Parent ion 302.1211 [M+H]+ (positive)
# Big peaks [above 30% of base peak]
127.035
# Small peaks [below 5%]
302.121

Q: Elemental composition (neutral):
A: C15H13F2N5
Q: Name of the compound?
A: 9-cyclopropyl-N-[(2,6-difluorophenyl)methyl]-9H-purin-6-amine
Q: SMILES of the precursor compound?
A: Fc1cccc(F)c1CNc1ncnc2c1ncn2C1CC1
Q: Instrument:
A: Orbitrap ID-X
Q: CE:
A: NCE 45
